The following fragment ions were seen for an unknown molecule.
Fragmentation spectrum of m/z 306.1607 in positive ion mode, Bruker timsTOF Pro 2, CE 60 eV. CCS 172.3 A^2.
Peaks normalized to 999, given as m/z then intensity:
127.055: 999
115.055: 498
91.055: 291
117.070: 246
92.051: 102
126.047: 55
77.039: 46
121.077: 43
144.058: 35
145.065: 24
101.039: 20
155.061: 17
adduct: [M+H]+
diagnostic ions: 91.055 = benzyl/tropylium, 77.039 = phenyl
formula: C19H19N3O
groups: amide, nitrile, benzene ring, pyridine
smiles: N#CCCN(Cc1ccccn1)C(=O)C1CC1c1ccccc1
name: N-(2-cyanoethyl)-2-phenyl-N-[(pyridin-2-yl)methyl]cyclopropane-1-carboxamide
